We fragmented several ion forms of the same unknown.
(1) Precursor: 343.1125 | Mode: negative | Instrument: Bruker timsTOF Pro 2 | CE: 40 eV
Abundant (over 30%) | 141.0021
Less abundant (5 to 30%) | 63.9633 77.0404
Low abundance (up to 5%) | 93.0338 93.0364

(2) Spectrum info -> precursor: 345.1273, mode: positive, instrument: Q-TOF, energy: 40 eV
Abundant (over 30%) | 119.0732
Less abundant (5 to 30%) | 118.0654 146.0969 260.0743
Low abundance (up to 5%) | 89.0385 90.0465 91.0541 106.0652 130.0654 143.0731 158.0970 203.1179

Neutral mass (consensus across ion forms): 344.1198 from 343.1125 as [M-H]-, 344.1200 from 345.1273 as [M+H]+
Deduce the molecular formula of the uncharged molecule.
C18H20N2O3S
Label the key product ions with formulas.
from the [M+H]+ precursor, 260.0743 C14H14NO2S+; 119.0732 C8H9N+; 118.0654 C8H8N+; 91.0541 C7H7+; 90.0465 C7H6+
Deduced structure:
O=C(CNc1cccc(CS(=O)(=O)c2ccccc2)c1)NC1CC1
